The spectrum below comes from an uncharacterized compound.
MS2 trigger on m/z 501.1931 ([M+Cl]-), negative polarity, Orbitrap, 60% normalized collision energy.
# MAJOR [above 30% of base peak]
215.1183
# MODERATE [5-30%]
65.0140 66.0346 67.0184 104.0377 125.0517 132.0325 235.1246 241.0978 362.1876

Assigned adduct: [M+Cl]-. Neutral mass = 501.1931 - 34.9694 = 466.2237 Da.
Mass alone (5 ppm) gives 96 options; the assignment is C23H27FN8O2, error -0.9 ppm, RDBE 14.
Peak-by-peak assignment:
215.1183 C13H15N2O-, loss of C10H12ClFN6O
125.0517 C6H6FN2-, loss of C17H21ClN6O2
67.0184 C4H3O-, loss of C19H24ClFN8O
66.0346 C4H4N-, loss of C19H23ClFN7O2
Bond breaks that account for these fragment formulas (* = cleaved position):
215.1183 *Nc1ccc(*)c(NC(=O)C2CCCCC2)c1
125.0517 *Nc1ccc(F)c(N*)c1
We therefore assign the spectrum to O=C(Nc1ccc(F)c(NC(=O)C2CCCCC2)c1)C1CCN(c2ccc3nnnn3n2)CC1, a compound of formula C23H27FN8O2.
